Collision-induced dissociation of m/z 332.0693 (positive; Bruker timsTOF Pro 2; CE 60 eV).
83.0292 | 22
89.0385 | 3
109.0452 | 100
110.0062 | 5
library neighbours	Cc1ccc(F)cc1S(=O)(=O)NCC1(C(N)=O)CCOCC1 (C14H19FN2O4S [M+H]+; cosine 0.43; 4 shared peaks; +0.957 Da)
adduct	[M+H]+
formula	C16H14FN3S2
name	4-cyclopropyl-3-{[(4-fluorophenyl)methyl]sulfanyl}-5-(thiophen-2-yl)-4H-1,2,4-triazole
smiles	Fc1ccc(CSc2nnc(-c3cccs3)n2C2CC2)cc1
